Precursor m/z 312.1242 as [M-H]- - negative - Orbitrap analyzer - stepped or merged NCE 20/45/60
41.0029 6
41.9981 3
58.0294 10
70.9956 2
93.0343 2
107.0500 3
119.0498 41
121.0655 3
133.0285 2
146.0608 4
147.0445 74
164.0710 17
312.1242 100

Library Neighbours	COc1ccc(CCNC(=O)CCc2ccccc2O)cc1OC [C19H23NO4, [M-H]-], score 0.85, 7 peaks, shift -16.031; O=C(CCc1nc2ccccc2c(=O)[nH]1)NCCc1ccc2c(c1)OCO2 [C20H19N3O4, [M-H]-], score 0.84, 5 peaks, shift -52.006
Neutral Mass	313.1314
Candidate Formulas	C18H19NO4 (+0.2 ppm), C10H21ClFN5O3 (-0.7 ppm), C13H19F4NO3 (+4.4 ppm); 18 CHNOPSFCl formulas within 5 ppm
Formula	C18H19NO4
Diagnostic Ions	41.9981 = cyanate
Groups	amide, alcohol, benzene ring
Smiles	O=C(NCCc1ccc2c(c1)OCO2)c1ccccc1CCO
Name	N-[2-(1,3-benzodioxol-5-yl)ethyl]-2-(2-hydroxyethyl)benzamide
